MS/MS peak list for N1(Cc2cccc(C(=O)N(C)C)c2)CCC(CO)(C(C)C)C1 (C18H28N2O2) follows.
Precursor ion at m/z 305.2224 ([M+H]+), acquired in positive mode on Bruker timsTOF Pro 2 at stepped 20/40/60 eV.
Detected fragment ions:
strong (>30%): 305.2230 [C18H29N2O2+] 119.0496 [C8H7O+] 91.0544 [C7H7+]
medium (5-30%): 287.2117 [C18H27N2O+] 162.0922 [C10H12NO+]
